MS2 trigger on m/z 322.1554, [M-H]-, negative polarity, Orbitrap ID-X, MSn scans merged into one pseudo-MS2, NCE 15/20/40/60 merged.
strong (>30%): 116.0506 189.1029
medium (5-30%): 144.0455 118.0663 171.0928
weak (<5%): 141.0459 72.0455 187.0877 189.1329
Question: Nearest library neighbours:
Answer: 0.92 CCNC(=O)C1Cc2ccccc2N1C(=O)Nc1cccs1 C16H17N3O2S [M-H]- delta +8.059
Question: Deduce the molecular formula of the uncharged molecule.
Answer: C19H21N3O2
Question: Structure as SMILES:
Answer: CCNC(=O)C1Cc2ccccc2N1C(=O)NCc1ccccc1
